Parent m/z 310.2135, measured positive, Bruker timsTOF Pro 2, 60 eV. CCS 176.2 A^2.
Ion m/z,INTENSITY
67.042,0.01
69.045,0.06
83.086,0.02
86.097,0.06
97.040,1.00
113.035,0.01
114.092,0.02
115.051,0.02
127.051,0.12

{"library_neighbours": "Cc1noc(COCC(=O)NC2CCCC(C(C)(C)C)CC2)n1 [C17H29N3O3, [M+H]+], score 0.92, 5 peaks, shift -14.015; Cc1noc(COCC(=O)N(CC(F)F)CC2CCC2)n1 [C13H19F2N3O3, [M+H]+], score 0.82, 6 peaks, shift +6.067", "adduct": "[M+H]+", "neutral_mass": "309.2052", "candidate_formulas": "C9H27N9OS (+1.0 ppm), C16H27N3O3 (+3.2 ppm), C13H31N3O3S (-7.7 ppm); 15 CHNOPSFCl formulas within 10 ppm", "formula": "C16H27N3O3", "rdbe": "5", "smiles": "Cc1noc(COCC(=O)N(CC(C)C)C2CCCCC2)n1"}
